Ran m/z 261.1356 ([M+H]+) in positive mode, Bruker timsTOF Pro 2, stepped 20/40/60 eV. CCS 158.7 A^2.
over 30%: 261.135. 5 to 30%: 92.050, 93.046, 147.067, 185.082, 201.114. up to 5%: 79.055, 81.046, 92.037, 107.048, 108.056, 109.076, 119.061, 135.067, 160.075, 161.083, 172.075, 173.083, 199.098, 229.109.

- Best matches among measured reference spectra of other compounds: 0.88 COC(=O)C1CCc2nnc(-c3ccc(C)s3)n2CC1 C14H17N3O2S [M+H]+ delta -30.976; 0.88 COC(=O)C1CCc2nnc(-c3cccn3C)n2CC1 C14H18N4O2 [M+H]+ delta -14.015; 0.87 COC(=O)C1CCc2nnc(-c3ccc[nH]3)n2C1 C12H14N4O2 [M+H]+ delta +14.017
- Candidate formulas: C11H21N2O3P (-2.5 ppm), C13H16N4O2 (+3.8 ppm), C10H20ClF3N2 (+6.2 ppm), C8H16F4N4O (+8.8 ppm); 12 CHNOPSFCl formulas within 10 ppm
- Molecular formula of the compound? C13H16N4O2
- Main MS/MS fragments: 201.114 C11H13N4+, 147.067 C7H7N4+, 93.046 C5H5N2+
- Tentative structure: COC(=O)C1CCc2nnc(-c3ccc[nH]3)n2CC1
- What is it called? methyl 3-(1H-pyrrol-2-yl)-5H,6H,7H,8H,9H-[1,2,4]triazolo[4,3-a]azepine-7-carboxylate
